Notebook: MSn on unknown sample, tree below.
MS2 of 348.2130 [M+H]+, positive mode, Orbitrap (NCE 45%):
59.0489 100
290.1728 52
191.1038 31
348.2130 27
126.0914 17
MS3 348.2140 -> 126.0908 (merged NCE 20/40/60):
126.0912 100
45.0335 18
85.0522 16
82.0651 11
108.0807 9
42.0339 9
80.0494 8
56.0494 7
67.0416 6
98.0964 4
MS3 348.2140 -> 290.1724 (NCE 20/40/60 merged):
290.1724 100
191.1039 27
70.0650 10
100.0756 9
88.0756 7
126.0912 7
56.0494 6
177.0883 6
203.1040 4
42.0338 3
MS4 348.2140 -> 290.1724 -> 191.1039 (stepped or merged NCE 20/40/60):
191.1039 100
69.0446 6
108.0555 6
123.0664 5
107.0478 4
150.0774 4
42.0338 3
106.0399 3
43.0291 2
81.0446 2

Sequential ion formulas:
C16H26N7O2+ -(C9H14N6O)-> C7H12NO+
C16H26N7O2+ -(C3H6O)-> C13H20N7O+ -(C5H9NO)-> C8H11N6+
Formula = C16H25N7O2
Smiles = C1CN(c2nnc(-c3ccnn3C)n2CCOC)CC2COCCN12
